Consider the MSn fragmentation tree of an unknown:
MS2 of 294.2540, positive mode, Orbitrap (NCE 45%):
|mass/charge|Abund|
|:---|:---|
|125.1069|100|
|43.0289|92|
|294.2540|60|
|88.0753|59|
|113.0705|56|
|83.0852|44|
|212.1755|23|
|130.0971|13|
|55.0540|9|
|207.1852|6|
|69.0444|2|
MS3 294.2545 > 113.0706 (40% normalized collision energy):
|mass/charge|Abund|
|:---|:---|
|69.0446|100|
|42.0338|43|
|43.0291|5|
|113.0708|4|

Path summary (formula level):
C17H32N3O+ -(C12H23N)-> C5H9N2O+
1. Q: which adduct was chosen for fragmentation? [M+H]+
2. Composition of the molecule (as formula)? C17H31N3O
3. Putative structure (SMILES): C1CCCC(NC(=NC2CCCCC2)N2CCOCC2)C1
